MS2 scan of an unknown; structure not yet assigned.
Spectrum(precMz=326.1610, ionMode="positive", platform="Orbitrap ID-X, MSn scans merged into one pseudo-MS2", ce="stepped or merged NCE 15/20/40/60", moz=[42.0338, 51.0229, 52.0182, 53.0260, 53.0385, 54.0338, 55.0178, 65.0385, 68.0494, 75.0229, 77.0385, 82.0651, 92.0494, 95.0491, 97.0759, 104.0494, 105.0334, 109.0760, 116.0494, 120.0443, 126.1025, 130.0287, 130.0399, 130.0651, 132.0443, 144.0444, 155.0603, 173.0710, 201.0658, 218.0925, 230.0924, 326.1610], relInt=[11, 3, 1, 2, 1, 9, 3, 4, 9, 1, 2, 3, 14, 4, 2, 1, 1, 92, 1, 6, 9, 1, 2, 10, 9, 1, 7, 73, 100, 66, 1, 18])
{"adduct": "[M+H]+", "formula": "C17H19N5O2", "smiles": "Cc1n[nH]c(C)c1CNC(=O)CCc1nc(=O)c2ccccc2[nH]1"}
